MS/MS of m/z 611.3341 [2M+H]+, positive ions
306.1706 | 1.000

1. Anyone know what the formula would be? C17H23NO4
2. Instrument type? Bruker timsTOF Pro 2
3. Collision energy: 20 eV
4. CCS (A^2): 244.6
